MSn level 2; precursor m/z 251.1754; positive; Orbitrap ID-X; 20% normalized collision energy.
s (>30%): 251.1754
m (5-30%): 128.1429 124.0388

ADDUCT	[M+H]+
FORMULA	C14H22N2O2
FRAGMENTS	128.1429 C8H18N+; 124.0388 C6H6NO2+
GROUPS	amide; pyridine
SMILES	CC(C)CN(CC(C)C)C(=O)c1cncc(O)c1
